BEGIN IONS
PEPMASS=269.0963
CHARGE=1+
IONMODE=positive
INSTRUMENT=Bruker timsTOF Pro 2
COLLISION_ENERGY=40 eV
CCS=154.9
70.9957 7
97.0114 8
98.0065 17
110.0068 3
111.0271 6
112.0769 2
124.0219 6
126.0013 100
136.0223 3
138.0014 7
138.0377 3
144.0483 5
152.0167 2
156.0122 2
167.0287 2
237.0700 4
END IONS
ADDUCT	[M+H]+
FORMULA	C12H16N2O3S
FRAGMENTS	237.0700 C11H13N2O2S+; 138.0014 C6H4NOS+; 126.0013 C5H4NOS+; 110.0068 C5H4NS+; 98.0065 C4H4NS+
NEUTRAL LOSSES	CH4O (methanol) to 237.0700
SMILES	COCc1ncsc1C(=O)N1CCOCC12CC2
